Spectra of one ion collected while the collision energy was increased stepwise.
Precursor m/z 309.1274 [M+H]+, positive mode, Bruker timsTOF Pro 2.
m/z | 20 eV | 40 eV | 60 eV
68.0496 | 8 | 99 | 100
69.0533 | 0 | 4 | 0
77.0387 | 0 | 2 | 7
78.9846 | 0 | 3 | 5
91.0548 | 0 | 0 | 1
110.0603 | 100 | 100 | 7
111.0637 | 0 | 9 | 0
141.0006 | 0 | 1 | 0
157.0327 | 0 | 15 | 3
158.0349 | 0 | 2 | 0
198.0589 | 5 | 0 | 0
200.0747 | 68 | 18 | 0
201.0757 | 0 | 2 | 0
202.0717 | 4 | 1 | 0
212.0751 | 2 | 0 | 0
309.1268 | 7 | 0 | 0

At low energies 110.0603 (C6H8NO+) dominates the spectrum; 68.0496 (C4H6N+) does so at high energies.
FORMULA: C15H20N2O3S
SMILES: Cc1noc(C)c1CN(C)CCS(=O)(=O)c1ccccc1
